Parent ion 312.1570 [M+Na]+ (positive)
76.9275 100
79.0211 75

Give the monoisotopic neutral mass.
289.1678
Molecular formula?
C17H23NO3
Which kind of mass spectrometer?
Orbitrap ID-X
Energy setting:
60% (normalized)
